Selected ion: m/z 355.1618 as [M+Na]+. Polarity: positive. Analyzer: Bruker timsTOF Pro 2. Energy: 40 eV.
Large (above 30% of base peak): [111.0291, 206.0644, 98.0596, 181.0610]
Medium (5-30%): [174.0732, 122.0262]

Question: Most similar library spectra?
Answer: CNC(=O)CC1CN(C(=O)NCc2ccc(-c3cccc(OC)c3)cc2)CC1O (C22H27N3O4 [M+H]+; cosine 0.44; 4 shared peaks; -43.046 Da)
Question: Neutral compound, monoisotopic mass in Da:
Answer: 332.1736
Question: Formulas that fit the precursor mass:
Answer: C9H23F3N8S (+2.2 ppm), C18H24N2O4 (-3.1 ppm), C16H29FN2S2 (-9.2 ppm); 36 CHNOPSFCl formulas within 10 ppm
Question: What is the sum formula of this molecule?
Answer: C18H24N2O4
Question: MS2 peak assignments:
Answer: 206.0644 C8H11N2NaO3+, 181.0610 C8H9N2O3+, 111.0291 C3H6NNaO2+, 98.0596 C5H8NO+
Question: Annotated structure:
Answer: COc1ccc(C2(NC(=O)CN3CCOCC3=O)CCCC2)cc1
Question: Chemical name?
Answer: N-[1-(4-methoxyphenyl)cyclopentyl]-2-(3-oxomorpholin-4-yl)acetamide
